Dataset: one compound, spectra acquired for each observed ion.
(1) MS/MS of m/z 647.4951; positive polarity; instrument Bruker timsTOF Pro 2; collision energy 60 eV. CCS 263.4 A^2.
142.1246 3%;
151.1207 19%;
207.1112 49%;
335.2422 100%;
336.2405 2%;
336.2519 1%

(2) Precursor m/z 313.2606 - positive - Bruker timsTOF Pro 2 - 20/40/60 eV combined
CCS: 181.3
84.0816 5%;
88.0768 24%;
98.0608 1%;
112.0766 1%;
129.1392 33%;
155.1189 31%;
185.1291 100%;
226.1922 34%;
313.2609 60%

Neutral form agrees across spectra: 312.2529 from 647.4951 as [2M+Na]+, 312.2533 from 313.2606 as [M+H]+.
- What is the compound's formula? C16H32N4O2
- Base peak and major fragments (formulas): from the [M+H]+ precursor, 226.1922 C12H24N3O+; 185.1291 C9H17N2O2+; 155.1189 C8H15N2O+; 129.1392 C7H17N2+; 88.0768 C4H10NO+
- Which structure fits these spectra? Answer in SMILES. CN(C)CC1CCN(C(=O)NCC(C)(C)N2CCOCC2)C1
